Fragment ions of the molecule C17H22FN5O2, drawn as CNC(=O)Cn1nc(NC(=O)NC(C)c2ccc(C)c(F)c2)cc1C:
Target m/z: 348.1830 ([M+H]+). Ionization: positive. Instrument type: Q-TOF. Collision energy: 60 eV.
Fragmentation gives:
136.051 100
115.055 91
91.055 49
117.070 35
137.077 27
110.072 22
109.045 16
135.062 12
